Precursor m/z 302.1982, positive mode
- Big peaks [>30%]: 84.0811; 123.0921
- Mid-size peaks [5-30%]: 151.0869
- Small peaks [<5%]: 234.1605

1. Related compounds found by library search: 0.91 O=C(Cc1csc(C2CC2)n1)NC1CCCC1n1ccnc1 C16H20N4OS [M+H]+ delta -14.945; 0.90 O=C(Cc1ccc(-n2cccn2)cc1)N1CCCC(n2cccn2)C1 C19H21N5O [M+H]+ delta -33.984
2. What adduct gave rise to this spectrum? [M+H]+
3. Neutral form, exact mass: 301.1903
4. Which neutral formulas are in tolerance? C13H24FN5O2 (-1.6 ppm), C16H23N5O (+2.2 ppm), C10H25F2N5O3 (-5.4 ppm), C13H27N5OS (-9.0 ppm); 10 CHNOPSFCl formulas within 10 ppm
5. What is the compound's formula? C16H23N5O
6. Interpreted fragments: 151.0869 C8H11N2O+, 123.0921 C7H11N2+, 84.0811 C5H10N+
7. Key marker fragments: 84.0811 = tetrahydropyridinium (piperidine type)
8. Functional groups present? amide, piperidine, imidazole, pyrazole
9. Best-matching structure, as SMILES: Cc1nn(C)c(C)c1CC(=O)N1CCCC(n2ccnc2)C1
10. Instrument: Bruker timsTOF Pro 2
11. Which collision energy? 40 eV
12. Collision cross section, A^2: 164.3
